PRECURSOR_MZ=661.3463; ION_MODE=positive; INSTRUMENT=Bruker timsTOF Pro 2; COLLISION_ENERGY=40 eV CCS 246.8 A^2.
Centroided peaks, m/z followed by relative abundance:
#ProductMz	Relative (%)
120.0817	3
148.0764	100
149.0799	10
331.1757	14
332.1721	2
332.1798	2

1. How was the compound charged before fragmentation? [2M+H]+
2. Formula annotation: C17H22N4O3
3. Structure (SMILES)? Cc1noc(C2(NC(=O)c3cccc(N(C)C)c3)CCOCC2)n1
4. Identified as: 3-(dimethylamino)-N-[4-(3-methyl-1,2,4-oxadiazol-5-yl)oxan-4-yl]benzamide
